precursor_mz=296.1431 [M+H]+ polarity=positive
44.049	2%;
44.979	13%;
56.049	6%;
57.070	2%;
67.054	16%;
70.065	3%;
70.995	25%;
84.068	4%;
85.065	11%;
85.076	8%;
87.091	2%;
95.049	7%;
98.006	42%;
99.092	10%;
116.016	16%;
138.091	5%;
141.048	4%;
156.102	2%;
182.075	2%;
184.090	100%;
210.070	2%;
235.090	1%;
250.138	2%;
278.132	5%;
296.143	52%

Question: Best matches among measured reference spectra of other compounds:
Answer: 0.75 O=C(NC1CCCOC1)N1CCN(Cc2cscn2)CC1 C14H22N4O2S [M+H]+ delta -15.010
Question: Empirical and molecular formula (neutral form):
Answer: C14H21N3O2S
Question: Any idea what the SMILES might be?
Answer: O=C(N1CCN(Cc2cscn2)CC1)C1(O)CCCC1
Question: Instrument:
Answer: Orbitrap ID-X, MSn scans merged into one pseudo-MS2
Question: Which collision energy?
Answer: stepped or merged NCE 20/30/40/60
